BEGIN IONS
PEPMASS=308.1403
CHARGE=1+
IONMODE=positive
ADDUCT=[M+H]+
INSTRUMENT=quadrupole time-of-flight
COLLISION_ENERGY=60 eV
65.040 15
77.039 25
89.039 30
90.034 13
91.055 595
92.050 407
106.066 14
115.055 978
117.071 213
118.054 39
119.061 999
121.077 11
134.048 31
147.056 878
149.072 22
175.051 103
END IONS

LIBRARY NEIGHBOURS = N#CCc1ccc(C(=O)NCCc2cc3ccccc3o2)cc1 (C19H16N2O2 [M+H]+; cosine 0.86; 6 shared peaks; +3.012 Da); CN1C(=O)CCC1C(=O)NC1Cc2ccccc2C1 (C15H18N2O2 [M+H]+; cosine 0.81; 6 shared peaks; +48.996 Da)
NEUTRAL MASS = 307.1321
FORMULA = C18H17N3O2
FRAGMENTS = 147.056 C8H7N2O+; 119.061 C7H7N2+; 117.071 C9H9+; 115.055 C9H7+; 91.055 C7H7+
DIAGNOSTIC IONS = 91.055 = benzyl/tropylium, 77.039 = phenyl
SMILES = O=c1[nH]c2ccc(C(=O)NCC3Cc4ccccc43)cc2n1C
